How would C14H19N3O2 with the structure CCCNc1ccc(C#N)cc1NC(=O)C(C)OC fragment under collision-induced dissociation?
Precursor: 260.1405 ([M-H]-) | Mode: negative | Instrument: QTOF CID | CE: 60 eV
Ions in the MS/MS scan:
[
    115.031[42] "C7H3N2-"
    117.047[2] "C7H5N2-"
    129.033[5]
    131.049[60]
    132.058[35] "C7H6N3-"
    140.027[3] "C8H2N3-"
    142.042[100] "C8H4N3-"
    155.049[21]
    157.028[13] "C10H5O2-"
    158.036[67] "C8H4N3O-"
    166.041[7] "C10H4N3-"
    168.057[66] "C10H6N3-"
    170.073[16] "C10H8N3-"
]
Ion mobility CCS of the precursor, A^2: 165.4
